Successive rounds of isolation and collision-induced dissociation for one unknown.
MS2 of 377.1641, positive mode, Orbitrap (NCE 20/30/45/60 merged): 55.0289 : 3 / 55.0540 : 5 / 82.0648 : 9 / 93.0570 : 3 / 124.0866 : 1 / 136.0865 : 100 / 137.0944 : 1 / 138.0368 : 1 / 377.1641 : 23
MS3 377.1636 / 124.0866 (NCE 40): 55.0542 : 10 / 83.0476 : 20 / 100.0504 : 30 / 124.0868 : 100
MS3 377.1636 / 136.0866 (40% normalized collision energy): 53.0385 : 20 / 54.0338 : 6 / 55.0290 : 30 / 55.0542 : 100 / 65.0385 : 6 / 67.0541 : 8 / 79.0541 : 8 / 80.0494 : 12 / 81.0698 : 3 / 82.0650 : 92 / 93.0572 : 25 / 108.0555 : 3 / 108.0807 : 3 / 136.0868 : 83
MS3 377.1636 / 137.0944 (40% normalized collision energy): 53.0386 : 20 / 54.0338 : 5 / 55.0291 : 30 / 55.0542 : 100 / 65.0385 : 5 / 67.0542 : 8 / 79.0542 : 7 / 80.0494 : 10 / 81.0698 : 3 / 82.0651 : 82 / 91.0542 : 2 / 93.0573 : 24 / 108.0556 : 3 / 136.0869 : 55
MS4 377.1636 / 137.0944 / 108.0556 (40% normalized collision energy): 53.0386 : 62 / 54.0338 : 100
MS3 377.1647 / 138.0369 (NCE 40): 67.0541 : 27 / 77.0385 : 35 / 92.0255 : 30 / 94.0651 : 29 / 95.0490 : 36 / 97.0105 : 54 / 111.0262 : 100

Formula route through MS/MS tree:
C16H19F2N8O+, minus C10H9F2N5O gives C6H10N3+
C16H19F2N8O+, minus C9H9F2N5O gives C7H10N3+
What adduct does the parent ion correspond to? [M+H]+
Write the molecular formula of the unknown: C16H18F2N8O
Which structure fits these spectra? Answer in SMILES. O=C(Nc1cnn(Cc2nnc3n2CCCC3)c1)c1ccnn1CC(F)F
